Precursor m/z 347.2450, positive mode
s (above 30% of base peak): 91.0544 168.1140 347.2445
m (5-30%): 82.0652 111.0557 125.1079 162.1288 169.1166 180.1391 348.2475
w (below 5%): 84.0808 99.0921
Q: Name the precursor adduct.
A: [M+H]+
Q: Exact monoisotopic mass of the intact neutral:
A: 346.2369
Q: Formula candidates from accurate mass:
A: C12H30N10S (+0.5 ppm), C19H30N4O2 (+2.4 ppm), C19H38OS2 (+3.8 ppm), C16H31F5N2 (-8.7 ppm); 16 CHNOPSFCl formulas within 10 ppm
Q: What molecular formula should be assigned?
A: C19H30N4O2
Q: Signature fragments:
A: 91.0544 = benzyl/tropylium
Q: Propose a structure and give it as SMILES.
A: CC(C)(O)CN(Cc1ccccc1)C(=O)NCC1CN2CCN1CC2
Q: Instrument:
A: Bruker timsTOF Pro 2
Q: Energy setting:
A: stepped 20/40/60 eV
Q: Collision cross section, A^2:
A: 189.1
